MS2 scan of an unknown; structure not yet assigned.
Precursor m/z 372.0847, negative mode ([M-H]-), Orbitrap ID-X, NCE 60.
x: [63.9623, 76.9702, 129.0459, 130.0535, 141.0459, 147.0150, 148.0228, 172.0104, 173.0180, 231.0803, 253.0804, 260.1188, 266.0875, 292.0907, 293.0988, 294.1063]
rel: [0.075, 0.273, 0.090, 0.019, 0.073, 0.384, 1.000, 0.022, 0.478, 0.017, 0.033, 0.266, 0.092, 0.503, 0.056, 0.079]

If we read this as [M-H]-, the neutral should be 372.0847 + 1.0073 = 373.0920 Da.
Q: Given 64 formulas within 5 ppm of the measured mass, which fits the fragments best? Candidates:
C18H19N3O2S2 +0.3 ppm, 100%
C13H22F2NO5PS -1.2 ppm, 97%
C17H21ClFNO3S +1.4 ppm, 89%
C16H21FNO4PS +1.8 ppm, 88%
C15H17F2N3O4S +3.2 ppm, 92%
The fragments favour C18H19N3O2S2 (+0.3 ppm; RDBE 11).
Peak-by-peak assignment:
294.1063 C17H16N3S-, loss of CH2O2S
293.0988 C17H15N3S-, loss of CH3O2S
292.0907 C17H14N3S-, loss of CH4O2S
266.0875 C16H14N2S-, loss of C2H4NO2S
173.0180 C9H5N2S-, loss of C9H13NO2S
76.9702 CHO2S-, loss of C17H17N3S
63.9623 O2S-, loss of C18H18N3S
Each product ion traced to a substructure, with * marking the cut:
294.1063 *Nc1ccc(-c2csc(-c3ccnc(CCC)c3)n2)cc1
293.0988 *Nc1ccc(-c2csc(-c3ccnc(CCC)c3)n2)cc1
292.0907 *Nc1ccc(-c2csc(-c3ccnc(CCC)c3)n2)cc1
266.0875 *CCc1cc(-c2nc(-c3ccc(*)cc3)cs2)ccn1
ID: CCCc1cc(-c2nc(-c3ccc(NS(C)(=O)=O)cc3)cs2)ccn1  FORMULA: C18H19N3O2S2
